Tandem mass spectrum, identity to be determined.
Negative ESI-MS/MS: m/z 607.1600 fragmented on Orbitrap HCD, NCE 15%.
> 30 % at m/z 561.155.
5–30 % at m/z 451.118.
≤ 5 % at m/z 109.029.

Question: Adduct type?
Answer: [M+HCOO]-
Question: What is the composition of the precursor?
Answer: C35H27O10-
Question: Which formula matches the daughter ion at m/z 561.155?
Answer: C34H25O8-
Question: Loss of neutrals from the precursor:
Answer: CH2O2 (formic acid from the adduct) to 561.155
Question: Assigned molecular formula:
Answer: C34H26O8
Question: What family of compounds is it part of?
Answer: Phenylpropanoids and polyketides > 2-arylbenzofuran flavonoids
Question: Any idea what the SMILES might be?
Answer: CC1=CC2c3c(O)cc(-c4cc5ccc(O)cc5o4)cc3OC3(c4ccc(O)cc4O)Oc4cc(O)ccc4C(C1)C23
Question: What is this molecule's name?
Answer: Albanol A
Question: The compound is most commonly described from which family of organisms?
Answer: Moraceae
